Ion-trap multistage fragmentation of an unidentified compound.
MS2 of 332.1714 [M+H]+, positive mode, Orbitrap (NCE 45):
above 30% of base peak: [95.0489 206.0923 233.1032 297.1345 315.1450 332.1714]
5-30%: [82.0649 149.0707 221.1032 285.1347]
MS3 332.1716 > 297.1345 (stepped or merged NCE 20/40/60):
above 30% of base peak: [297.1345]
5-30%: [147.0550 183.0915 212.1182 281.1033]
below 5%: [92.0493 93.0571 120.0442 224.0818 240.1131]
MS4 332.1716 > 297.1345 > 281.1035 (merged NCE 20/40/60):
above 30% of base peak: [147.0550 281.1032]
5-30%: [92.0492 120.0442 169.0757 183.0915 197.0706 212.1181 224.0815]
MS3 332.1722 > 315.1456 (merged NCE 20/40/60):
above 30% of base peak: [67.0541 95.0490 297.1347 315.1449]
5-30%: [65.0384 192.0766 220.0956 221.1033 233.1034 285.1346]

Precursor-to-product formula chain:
C16H22N5O3+ -(H5NO)-> C16H17N4O2+ -(CH4)-> C15H13N4O2+
C16H22N5O3+ -(H3N)-> C16H19N4O3+
1. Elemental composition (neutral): C16H21N5O3
2. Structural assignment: Cc1cnc2c(c1N1CCC(C(N)=O)CC1)c(=O)n(C)c(=O)n2C
